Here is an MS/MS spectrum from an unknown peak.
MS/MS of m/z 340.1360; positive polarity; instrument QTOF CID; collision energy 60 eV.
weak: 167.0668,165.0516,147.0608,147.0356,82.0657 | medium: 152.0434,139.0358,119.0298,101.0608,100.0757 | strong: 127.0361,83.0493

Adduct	[M+H]+
Formula	C17H19F2NO4
Smiles	CC1CC(C(=O)NC2(c3ccc(F)cc3F)CCC2)OC1C(=O)O
